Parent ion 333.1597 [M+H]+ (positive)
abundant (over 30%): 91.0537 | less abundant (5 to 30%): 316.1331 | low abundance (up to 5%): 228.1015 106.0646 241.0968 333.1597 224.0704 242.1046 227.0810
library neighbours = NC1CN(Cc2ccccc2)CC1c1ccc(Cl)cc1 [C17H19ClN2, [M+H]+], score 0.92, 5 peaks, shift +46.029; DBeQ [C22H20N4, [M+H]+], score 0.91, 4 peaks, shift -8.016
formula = C21H20N2O2
fragments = 316.1331 C21H18NO2+, 241.0968 C14H13N2O2+, 91.0537 C7H7+
diagnostic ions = 91.0537 = benzyl/tropylium
smiles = c1(C(C)=NCc2ccccc2)c(O)c2cccc3c2n(c1=O)CCC3
instrument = Orbitrap ID-X
collision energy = NCE 45
